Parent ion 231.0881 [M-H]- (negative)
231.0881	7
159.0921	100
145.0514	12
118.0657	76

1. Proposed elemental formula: C11H12N4O2
2. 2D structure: OC(=O)C(C)(C)n1cc(-c2ccccn2)nn1
3. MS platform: Orbitrap ID-X
4. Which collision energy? NCE 20%
